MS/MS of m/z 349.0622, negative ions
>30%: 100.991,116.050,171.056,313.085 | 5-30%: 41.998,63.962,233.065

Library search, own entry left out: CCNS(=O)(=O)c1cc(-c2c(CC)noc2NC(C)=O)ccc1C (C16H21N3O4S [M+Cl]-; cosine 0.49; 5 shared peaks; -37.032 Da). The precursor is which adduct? [M+Cl]-. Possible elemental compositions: C16H14F4O2 (-0.6 ppm), C11H20F2N2O2S2 (-2.0 ppm), C16H15ClN4O (-2.0 ppm), C14H19O6P (+2.8 ppm), C9H12ClFN10 (+2.9 ppm); 32 CHNOPSFCl formulas within 5 ppm. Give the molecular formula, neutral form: C16H15ClN4O. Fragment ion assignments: 313.085 C16H14ClN4O-, 171.056 C10H7N2O-, 116.050 C8H6N-, 100.991 C3H2ClN2-, 41.998 CNO-. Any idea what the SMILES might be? O=C(c1cc2ccccc2[nH]1)N1CC(Cn2cc(Cl)cn2)C1. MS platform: Orbitrap ID-X, MSn scans merged into one pseudo-MS2. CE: merged NCE 15/20/40/60.
